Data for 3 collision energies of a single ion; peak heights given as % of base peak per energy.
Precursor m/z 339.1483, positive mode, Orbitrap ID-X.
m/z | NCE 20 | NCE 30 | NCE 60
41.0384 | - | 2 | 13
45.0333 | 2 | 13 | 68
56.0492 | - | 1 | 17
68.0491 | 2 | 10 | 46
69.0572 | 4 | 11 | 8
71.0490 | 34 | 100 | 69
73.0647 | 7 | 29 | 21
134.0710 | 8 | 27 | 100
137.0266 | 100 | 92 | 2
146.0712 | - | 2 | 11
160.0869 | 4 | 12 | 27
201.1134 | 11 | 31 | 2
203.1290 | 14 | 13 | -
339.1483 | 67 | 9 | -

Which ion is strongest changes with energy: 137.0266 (C4H9O3S+) at the low end, 134.0710 (C7H8N3+) at the high end.
Q: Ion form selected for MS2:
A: [M+H]+
Q: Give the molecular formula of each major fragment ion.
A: 203.1290 C11H15N4+, 201.1134 C11H13N4+, 160.0869 C9H10N3+, 146.0712 C8H8N3+, 137.0266 C4H9O3S+, 134.0710 C7H8N3+, 73.0647 C4H9O+, 71.0490 C4H7O+
Q: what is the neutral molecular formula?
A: C15H22N4O3S
Q: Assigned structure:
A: COCCCS(=O)(=O)N1CCN(c2nccc(C)c2C#N)CC1
